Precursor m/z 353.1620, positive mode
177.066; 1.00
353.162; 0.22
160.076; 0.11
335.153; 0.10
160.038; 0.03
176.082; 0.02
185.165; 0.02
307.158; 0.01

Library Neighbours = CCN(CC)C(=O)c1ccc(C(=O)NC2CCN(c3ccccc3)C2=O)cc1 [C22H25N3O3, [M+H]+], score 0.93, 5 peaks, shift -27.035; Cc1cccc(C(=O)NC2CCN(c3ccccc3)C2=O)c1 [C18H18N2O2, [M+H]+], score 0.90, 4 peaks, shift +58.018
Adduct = [M+H]+
Formula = C19H20N4O3
Precursor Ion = C19H21N4O3+
Fragments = 335.153 C19H19N4O2+; 177.066 C9H9N2O2+; 160.076 C10H10NO+
Neutral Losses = H2O (water) to 335.153
Smiles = NC(=O)NCc1ccc(C(=O)NC2CCN(c3ccccc3)C2=O)cc1
Instrument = Bruker timsTOF Pro 2
Collision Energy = 20 eV
Ccs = 193.5
